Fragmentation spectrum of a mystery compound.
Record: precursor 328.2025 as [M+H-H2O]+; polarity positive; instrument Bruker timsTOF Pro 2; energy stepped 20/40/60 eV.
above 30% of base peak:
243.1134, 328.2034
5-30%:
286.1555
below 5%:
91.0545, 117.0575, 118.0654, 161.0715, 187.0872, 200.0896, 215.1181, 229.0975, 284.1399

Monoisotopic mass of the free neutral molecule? 345.2052. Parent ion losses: C3H6 (propene) to 286.1555. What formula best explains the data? C19H27N3O3. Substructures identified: carboxylic acid; amide; tertiary amine; aniline nitrogen; benzene ring; piperazine. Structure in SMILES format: CC(C)N1CCN(c2cccc(NC(=O)CC3(C(=O)O)CC3)c2)CC1.
